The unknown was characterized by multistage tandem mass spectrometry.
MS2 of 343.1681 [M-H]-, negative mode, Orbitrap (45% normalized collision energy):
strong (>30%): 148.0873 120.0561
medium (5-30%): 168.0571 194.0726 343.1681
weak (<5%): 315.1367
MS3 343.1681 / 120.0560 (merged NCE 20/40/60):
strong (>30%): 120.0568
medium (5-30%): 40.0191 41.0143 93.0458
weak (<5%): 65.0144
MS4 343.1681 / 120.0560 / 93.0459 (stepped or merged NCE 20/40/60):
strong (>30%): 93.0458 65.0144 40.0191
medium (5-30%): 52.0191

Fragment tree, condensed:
C17H20FN6O-, minus C11H14FN3O gives C6H6N3-, minus CHN gives C5H5N2-
Q: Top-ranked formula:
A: C17H21FN6O
Q: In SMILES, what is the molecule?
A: Cc1nc(N2CCN(c3cc(C4CCC4)ncn3)CC2)[nH]c(=O)c1F
